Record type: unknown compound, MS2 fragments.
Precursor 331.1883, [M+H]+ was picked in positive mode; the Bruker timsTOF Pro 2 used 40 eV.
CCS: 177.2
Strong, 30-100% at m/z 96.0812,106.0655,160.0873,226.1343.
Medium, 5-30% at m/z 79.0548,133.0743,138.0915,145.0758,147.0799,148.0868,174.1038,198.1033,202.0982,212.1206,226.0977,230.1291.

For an [M+H]+ ion, the uncharged species has mass 331.1883 - 1.0073 = 330.1810 Da.
Taking C16H22N6O2 from the 38 candidates at 10 ppm (+1.8 ppm error, RDBE 9).
Observed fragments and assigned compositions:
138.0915 C8H12NO+, loss of C8H11N5O
106.0655 C7H8N+, loss of C9H15N5O2
96.0812 C6H10N+, loss of C10H13N5O2
79.0548 C6H7+, loss of C10H16N6O2
Bond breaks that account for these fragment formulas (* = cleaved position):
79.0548 *c1ccc(*)cc1
Best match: 2-{3-hydroxy-1-[1-(4-methylphenyl)-1H-1,2,3,4-tetrazol-5-yl]piperidin-3-yl}-N-methylacetamide (C16H22N6O2), SMILES CNC(=O)CC1(O)CCCN(c2nnnn2-c2ccc(C)cc2)C1
